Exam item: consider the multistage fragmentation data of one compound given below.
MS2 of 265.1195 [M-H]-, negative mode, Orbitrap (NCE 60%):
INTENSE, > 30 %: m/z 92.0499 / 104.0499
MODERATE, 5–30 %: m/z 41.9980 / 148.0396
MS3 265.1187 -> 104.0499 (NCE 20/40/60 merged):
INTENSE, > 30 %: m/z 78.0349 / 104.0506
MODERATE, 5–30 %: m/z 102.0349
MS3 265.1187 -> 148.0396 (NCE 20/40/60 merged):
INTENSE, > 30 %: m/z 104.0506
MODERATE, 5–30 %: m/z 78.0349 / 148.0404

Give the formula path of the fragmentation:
C13H17N2O4- -(C6H11NO4)-> C7H6N-
C13H17N2O4- -(C5H11NO2)-> C8H6NO2-
FORMULA	C13H18N2O4
SMILES	CC(C)(C)OC(=O)NC(Cc1ccncc1)C(=O)O
